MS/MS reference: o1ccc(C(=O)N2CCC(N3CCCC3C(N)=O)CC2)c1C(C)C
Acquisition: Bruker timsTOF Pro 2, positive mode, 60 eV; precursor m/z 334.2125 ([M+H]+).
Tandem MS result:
# TALL
137.0607
# MEDIUM
81.0707	79.0547	91.0548	110.0968	94.0418	109.0658	122.0373
# SHORT
109.0291	119.0494	77.0385	95.0497	81.0341
